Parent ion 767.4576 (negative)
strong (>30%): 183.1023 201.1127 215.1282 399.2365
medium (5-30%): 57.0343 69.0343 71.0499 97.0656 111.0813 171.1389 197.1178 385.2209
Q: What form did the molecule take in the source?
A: [M-H]-
Q: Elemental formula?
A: C41H68O13
Q: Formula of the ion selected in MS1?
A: C41H67O13-
Q: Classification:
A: Organic acids and derivatives > Carboxylic acids and derivatives > Tetracarboxylic acids and derivatives
Q: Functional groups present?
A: carboxylic acid; ester; alcohol
Q: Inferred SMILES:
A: CCC(O)CC1CCC(C(C)C(=O)OC(C)CC2CCC(C(C)C(=O)OC(C)CC3CCC(C(C)C(=O)OC(C)CC4CCC(C(C)C(=O)O)O4)O3)O2)O1
Q: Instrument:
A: Orbitrap ID-X
Q: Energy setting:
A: stepped or merged NCE 20/30/60
